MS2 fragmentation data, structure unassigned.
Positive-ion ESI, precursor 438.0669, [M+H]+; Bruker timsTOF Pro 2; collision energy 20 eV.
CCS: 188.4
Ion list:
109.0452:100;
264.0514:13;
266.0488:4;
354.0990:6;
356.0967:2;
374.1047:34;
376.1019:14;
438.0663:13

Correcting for [M+H]+, the parent compound comes out at 438.0669 - 1.0073 = 437.0596 Da.
Of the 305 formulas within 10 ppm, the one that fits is C17H16ClF4N3O2S (+1.9 ppm, RDBE 9).
Consistent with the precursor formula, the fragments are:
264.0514 C10H10ClF3N3+, loss of C7H7FO2S
109.0452 C7H6F+, loss of C10H11ClF3N3O2S; fluorobenzyl
Assign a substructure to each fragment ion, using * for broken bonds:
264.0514 *N1CCN(c2ncc(C(F)(F)F)cc2Cl)CC1
109.0452 *Cc1ccc(F)cc1
Best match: 1-[3-chloro-5-(trifluoromethyl)pyridin-2-yl]-4-[(4-fluorophenyl)methanesulfonyl]piperazine (C17H16ClF4N3O2S), SMILES O=S(=O)(Cc1ccc(F)cc1)N1CCN(c2ncc(C(F)(F)F)cc2Cl)CC1
